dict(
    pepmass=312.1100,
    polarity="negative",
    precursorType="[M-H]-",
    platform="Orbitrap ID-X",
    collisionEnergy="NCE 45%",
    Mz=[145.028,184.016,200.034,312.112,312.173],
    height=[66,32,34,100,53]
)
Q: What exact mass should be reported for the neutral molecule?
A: 313.1175
Q: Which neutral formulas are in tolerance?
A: C15H15N5O3 (-0.7 ppm), C12H19ClF3N3O (+1.3 ppm), C11H19F3N3O2P (+1.8 ppm), C10H15F4N5O2 (+3.5 ppm), C14H19NO7 (+3.6 ppm); 20 CHNOPSFCl formulas within 5 ppm
Q: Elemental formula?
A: C15H15N5O3
Q: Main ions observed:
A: 200.034 C9H4N4O2-
Q: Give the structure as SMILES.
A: O=C(c1cc2c(=O)nc[nH]c2cn1)N1CCN(C2CC2)C(=O)C1
